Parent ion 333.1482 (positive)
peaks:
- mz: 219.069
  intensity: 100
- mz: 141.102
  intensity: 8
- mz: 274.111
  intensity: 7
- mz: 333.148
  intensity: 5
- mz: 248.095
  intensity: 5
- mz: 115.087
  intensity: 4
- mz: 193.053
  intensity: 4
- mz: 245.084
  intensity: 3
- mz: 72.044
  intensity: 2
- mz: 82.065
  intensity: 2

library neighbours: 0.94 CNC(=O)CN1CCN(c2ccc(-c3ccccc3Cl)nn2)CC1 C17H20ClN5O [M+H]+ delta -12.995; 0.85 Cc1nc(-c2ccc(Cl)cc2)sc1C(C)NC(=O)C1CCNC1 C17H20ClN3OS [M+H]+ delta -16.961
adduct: [M+H]+
candidate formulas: C12H18F2N6O3 (+0.2 ppm), C17H21ClN4O (+1.6 ppm), C12H26F2N2O2S2 (+1.6 ppm), C14H22ClFN4O2 (-1.8 ppm), C15H17FN6O2 (+3.7 ppm); 27 CHNOPSFCl formulas within 5 ppm
formula: C17H21ClN4O
precursor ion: C17H22ClN4O+
smiles: CNC(=O)CN1CCN(c2ccc3ccc(Cl)c(C)c3n2)CC1
instrument: Orbitrap ID-X
collision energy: NCE 30
